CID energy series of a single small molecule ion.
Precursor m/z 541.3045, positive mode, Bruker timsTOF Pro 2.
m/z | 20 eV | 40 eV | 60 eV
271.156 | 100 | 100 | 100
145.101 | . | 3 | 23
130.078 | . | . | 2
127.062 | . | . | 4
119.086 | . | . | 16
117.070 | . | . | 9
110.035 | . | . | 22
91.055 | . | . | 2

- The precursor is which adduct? [2M+H]+
- Suggest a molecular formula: C15H18N4O
- Which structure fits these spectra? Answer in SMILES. Cn1cnc(C(=O)N2CCCc3ccccc3CC2)n1
- What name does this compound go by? 3-(1-methyl-1H-1,2,4-triazole-3-carbonyl)-1,2,3,4,5,6-hexahydro-3-benzazocine
